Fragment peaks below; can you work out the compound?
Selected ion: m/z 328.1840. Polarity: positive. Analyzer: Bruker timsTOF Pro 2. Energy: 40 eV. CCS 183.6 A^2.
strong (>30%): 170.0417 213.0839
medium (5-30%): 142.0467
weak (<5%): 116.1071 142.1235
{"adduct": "[M+H]+", "formula": "C16H23F2N3O2", "smiles": "CCC1CN(CCNC(=O)c2ccc(C(C)(F)F)nc2)CCO1"}
